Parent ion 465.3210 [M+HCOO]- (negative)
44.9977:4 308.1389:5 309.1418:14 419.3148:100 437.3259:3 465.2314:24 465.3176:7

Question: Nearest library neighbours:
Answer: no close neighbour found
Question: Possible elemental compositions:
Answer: C20H45N4O3P (-0.3 ppm), C19H41FN6O3 (+0.9 ppm), C26H44O4 (-2.8 ppm); 11 CHNOPSFCl formulas within 5 ppm
Question: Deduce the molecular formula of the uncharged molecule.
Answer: C26H44O4
Question: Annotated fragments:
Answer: 419.3148 C26H43O4-; 44.9977 CHO2-
Question: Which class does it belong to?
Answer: Steroids and steroid derivatives / Bile acids, alcohols and derivatives
Question: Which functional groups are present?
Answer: carboxylic acid, alcohol, steroid-type tetracycle
Question: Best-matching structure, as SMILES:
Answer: CCC1C(O)C2C3CCC(C(C)CCC(=O)O)C3(C)CCC2C2(C)CCC(O)CC12
Question: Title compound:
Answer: Obeticholic acid
Question: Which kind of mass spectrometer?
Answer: Orbitrap ID-X
Question: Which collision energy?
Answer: NCE 15%
